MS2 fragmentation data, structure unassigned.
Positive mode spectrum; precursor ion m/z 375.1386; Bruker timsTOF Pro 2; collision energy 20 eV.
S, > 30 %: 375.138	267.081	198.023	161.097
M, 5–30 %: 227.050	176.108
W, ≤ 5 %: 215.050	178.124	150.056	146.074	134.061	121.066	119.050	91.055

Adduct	[M+H]+
Formula	C19H22N2O4S
Smiles	COc1ccccc1C1CCN(S(=O)(=O)c2ccc(NC(C)=O)cc2)C1
